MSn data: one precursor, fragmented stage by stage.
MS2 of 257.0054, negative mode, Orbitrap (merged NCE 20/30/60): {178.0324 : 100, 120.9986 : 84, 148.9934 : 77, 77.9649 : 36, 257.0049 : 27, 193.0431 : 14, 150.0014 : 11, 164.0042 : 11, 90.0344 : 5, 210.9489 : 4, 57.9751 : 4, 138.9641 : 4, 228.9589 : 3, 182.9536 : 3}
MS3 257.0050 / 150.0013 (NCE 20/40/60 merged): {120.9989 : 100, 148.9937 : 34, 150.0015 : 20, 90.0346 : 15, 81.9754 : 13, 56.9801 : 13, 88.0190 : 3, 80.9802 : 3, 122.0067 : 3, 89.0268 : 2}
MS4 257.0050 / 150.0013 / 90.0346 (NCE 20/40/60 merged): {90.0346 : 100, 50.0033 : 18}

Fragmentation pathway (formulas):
C9H9N2O3S2-, minus C2H5NO2S gives C7H4NOS-, minus COS gives C6H4N-
- State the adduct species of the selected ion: [M-H]-
- Neutral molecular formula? C9H10N2O3S2
- What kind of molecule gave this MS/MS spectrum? Organoheterocyclic compounds > Benzothiazoles
- Translate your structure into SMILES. CCOc1ccc2nc(S(N)(=O)=O)sc2c1
- What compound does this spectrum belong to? ethoxzolamide
